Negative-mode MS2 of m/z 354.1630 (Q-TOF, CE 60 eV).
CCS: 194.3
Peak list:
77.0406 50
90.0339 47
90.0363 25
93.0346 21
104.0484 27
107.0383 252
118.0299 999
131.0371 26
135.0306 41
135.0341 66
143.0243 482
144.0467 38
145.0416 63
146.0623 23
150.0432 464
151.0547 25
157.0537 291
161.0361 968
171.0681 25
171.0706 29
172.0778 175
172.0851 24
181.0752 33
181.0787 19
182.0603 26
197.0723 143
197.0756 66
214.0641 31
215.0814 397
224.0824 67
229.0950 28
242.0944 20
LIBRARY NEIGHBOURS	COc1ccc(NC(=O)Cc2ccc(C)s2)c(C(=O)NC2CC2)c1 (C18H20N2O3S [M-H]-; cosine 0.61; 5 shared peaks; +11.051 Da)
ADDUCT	[M-H]-
CANDIDATE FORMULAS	C20H22FN3O2 (+1.9 ppm), C19H27ClFNO2 (-3.3 ppm), C16H28ClF2NO3 (-6.5 ppm), C16H18FN9 (+9.5 ppm); 49 CHNOPSFCl formulas within 10 ppm
FORMULA	C20H22FN3O2
FRAGMENTS	161.0361 C8H5N2O2-; 143.0243 C8H3N2O-; 118.0299 C7H4NO-
SMILES	NC(=O)c1ccc(F)c(NC(=O)C2CCCN(Cc3ccccc3)C2)c1
